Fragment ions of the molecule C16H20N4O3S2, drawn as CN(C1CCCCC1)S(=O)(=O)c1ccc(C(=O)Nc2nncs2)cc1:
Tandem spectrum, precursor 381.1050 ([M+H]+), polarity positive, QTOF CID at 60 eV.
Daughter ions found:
65.0392 2 C5H5+
75.0229 7 C6H3+
77.0388 55 C6H5+
78.0007 6 CH4NOS+
79.0544 17 C6H7+
83.0853 4 C6H11+
93.0334 14
94.0648 3 C6H8N+
104.0257 3
105.0338 46 C7H5O+
106.0655 33
121.0290 27
122.0606 10 C7H8NO+
134.0605 100
149.0181 4
170.0280 3 C7H8NO2S+
177.0128 3 C8H5N2OS+
198.0231 16 C8H8NO3S+
204.0233 3 C9H6N3OS+
216.1389 5
Ion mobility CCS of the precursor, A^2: 201.5
